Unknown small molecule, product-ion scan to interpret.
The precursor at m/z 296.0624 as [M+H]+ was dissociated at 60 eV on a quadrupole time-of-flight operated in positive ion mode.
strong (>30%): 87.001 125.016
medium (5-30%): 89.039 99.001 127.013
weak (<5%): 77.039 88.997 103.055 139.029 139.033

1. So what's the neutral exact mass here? 295.0546
2. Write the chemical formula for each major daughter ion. 89.039 C7H5+; 87.001 C2H3N2S+
3. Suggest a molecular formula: C13H14ClN3OS
4. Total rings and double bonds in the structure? 8
5. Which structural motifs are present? amide; benzene ring; aryl chloride
6. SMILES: CC(C)C(NC(=O)c1cnns1)c1ccc(Cl)cc1
